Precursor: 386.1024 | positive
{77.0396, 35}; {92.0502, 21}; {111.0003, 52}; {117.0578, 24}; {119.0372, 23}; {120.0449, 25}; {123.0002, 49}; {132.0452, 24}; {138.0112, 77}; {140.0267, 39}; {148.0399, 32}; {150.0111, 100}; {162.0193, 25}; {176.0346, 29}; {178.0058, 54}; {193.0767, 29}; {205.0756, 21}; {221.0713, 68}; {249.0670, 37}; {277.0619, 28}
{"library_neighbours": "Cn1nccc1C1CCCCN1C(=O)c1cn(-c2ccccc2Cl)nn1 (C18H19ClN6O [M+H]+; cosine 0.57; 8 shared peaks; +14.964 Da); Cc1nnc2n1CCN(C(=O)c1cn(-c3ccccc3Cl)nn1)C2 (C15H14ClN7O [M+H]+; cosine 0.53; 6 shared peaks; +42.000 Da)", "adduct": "[M+H]+", "neutral_mass": "385.0942", "candidate_formulas": "C9H20F4N5O3PS (-2.4 ppm), C18H16ClN5O3 (+2.5 ppm), C17H16N5O4P (+2.9 ppm), C11H23F3NO6PS (+4.0 ppm), C17H13F2N7S (+7.8 ppm); 151 CHNOPSFCl formulas within 10 ppm", "formula": "C18H16ClN5O3", "rdbe": "13", "smiles": "CNC(=O)c1ccc(OC)c(NC(=O)c2cn(-c3ccccc3Cl)nn2)c1", "name": "1-(2-chlorophenyl)-N-[2-methoxy-5-(methylcarbamoyl)phenyl]-1H-1,2,3-triazole-4-carboxamide", "instrument": "Bruker timsTOF Pro 2", "collision_energy": "60 eV", "ccs": "199.7"}
